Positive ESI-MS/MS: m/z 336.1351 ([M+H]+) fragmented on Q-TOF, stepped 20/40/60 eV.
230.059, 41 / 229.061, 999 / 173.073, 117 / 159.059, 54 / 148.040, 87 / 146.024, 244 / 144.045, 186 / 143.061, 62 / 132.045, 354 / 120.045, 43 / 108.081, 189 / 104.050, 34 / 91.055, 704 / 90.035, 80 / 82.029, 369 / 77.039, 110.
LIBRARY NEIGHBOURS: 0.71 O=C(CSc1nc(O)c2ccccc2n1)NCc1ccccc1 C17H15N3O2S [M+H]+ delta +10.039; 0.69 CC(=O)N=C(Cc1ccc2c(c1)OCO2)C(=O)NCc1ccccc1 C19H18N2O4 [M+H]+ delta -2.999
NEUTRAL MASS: 335.1270
CANDIDATE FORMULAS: C19H17N3O3 (+2.5 ppm), C18H22ClNO3 (-3.0 ppm), C12H25F3NO2PS (-5.2 ppm), C11H24ClF2N3O2S (+9.7 ppm); 60 CHNOPSFCl formulas within 10 ppm
FORMULA: C19H17N3O3
SMILES: Cc1cc(C(=O)Nc2ccccc2C(=O)NCc2ccccc2)on1
